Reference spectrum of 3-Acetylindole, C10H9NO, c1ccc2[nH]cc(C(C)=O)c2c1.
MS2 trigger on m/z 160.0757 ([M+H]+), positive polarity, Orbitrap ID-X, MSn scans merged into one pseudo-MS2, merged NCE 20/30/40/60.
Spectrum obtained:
# s, 30-100%
43.0177 [C2H3O+] 91.0542 118.0649 [C8H8N+] 160.0757 [C10H10NO+]
# m, 5-30%
65.0385 80.0243
# w, 0-5%
117.0572 [C8H7N+]
